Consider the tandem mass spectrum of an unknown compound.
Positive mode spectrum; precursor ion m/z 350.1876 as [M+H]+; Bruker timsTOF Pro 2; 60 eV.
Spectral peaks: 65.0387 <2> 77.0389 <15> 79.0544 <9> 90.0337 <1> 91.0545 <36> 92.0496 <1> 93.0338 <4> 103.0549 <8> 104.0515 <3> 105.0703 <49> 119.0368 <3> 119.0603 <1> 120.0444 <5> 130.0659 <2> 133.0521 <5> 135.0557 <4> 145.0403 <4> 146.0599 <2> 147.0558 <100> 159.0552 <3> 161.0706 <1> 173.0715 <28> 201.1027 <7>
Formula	C21H23N3O2
Rdbe	12
Smiles	O=C(CCc1ccccc1)NC1CCN(c2nc3ccccc3o2)CC1
